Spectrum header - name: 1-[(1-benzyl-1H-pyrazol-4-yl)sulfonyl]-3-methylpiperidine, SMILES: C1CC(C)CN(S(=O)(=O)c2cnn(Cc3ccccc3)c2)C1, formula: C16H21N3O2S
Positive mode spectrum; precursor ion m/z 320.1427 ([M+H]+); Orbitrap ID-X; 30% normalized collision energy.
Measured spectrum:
s (> 30 %): 91.0539 [C7H7+], 98.0960 [C6H12N+], 221.0380 [C10H9N2O2S+] | m (5–30 %): 84.0804 [C5H10N+], 99.1039 [C6H13N+] | w (≤ 5 %): 44.0493 [C2H6N+], 320.1429 [C16H22N3O2S+]
